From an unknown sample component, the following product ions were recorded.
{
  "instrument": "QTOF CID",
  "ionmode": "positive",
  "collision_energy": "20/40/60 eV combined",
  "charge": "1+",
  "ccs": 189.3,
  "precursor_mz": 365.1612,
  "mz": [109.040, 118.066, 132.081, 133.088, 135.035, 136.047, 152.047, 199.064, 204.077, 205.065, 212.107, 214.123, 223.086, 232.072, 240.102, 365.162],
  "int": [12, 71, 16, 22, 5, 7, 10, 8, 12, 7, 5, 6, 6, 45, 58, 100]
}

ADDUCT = [M+H]+
FORMULA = C20H20N4O3
SMILES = COc1cnc(NC(=O)c2occc2CN2c3ccccc3CC2C)cn1
